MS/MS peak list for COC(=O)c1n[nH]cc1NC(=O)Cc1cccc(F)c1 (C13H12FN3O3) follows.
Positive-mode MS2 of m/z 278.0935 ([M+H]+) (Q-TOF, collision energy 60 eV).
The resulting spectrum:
83.030 29
89.040 2
109.046 100
110.036 38
126.034 2
